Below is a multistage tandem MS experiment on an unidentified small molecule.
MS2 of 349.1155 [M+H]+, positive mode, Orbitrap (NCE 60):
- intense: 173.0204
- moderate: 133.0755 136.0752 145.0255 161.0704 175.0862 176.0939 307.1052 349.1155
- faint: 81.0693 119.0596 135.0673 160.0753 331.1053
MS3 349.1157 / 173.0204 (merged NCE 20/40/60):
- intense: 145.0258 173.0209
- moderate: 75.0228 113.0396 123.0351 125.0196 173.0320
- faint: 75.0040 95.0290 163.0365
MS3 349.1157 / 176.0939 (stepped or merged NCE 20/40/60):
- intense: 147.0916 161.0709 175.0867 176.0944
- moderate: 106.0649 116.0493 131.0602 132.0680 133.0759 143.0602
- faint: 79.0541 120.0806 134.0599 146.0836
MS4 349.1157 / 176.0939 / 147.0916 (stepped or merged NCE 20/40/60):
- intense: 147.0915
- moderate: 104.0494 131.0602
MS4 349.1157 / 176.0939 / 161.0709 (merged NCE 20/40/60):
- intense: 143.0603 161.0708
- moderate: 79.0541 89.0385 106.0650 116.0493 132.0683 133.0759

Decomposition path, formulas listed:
C18H16F3N2O2+, minus C10H12N2O gives C8H4F3O+
C18H16F3N2O2+, minus C8H4F3O gives C10H12N2O+, minus CHO gives C9H11N2+
C18H16F3N2O2+, minus C8H4F3O gives C10H12N2O+, minus CH3 gives C9H9N2O+
Which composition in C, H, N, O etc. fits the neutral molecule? C18H15F3N2O2
Best-matching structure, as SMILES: CN1C(=O)CCc2cc(NC(=O)c3ccc(C(F)(F)F)cc3)ccc21
